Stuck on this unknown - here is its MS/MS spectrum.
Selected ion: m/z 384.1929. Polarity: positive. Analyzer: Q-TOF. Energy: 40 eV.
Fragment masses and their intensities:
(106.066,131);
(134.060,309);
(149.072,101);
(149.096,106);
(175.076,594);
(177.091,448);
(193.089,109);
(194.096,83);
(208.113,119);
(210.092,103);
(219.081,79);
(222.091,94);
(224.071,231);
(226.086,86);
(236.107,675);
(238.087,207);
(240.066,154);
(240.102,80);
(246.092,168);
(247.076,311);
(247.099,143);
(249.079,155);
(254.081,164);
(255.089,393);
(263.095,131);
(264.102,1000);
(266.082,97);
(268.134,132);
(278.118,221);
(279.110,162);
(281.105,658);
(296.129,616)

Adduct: [M+H]+
Formula: C21H25N3O4
Smiles: COc1cc(CNc2cccc(C(=O)N(C)CC(N)=O)c2)c2c(c1)CC(C)O2
